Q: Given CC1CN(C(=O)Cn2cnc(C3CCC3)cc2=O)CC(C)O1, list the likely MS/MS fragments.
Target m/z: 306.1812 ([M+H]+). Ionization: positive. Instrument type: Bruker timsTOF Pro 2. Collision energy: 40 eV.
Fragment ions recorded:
>30%: 128.108 135.056 163.051 278.150. 5-30%: 96.045 110.097 114.092 124.076 156.102 163.087 191.082 306.182.
